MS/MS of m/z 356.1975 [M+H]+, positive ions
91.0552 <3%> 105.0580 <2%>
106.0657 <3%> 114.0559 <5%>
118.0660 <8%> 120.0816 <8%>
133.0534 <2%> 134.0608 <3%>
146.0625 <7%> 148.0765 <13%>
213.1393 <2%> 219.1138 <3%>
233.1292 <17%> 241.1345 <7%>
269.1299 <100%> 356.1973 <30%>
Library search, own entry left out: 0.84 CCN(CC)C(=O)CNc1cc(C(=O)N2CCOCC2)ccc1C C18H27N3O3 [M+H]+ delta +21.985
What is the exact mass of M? 355.1896
Deduce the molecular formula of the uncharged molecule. C20H25N3O3
Structure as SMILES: Cc1c(NCc2noc3c2CCCC3)cccc1C(=O)N1CCOCC1
Name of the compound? 2-methyl-3-(morpholine-4-carbonyl)-N-[(4,5,6,7-tetrahydro-1,2-benzoxazol-3-yl)methyl]aniline
Instrument: Bruker timsTOF Pro 2
CE: 20/40/60 eV combined
CCS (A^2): 185.3
